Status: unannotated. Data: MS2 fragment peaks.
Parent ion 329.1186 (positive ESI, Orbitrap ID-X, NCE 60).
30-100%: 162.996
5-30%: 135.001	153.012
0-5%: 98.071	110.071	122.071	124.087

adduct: [M+H]+
formula: C15H16N6OS
smiles: Cn1ccnc1N1CCN(C(=O)c2ccc3nsnc3c2)CC1
